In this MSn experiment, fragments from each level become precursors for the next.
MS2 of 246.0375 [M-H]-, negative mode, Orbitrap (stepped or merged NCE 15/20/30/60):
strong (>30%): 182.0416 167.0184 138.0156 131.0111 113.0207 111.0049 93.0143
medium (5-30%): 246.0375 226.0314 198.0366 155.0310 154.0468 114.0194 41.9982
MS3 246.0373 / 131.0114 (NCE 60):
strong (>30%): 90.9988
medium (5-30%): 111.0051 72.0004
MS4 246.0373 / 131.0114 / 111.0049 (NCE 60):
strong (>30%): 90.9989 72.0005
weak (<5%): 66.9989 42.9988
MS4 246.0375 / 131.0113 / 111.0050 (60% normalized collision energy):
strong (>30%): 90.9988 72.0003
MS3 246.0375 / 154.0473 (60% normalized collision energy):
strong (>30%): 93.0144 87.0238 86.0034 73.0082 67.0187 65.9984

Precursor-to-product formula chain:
C10H7F3NO3-, minus C4H5NO3 gives C6H2F3-, minus FH gives C6HF2-
C10H7F3NO3-, minus C4H5NO3 gives C6H2F3-, minus FH gives C6HF2-
C10H7F3NO3-, minus C2HFO3 gives C8H6F2N-
- What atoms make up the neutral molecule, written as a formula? C10H8F3NO3
- SMILES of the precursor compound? CC(NC(=O)c1ccc(F)c(F)c1F)C(=O)O
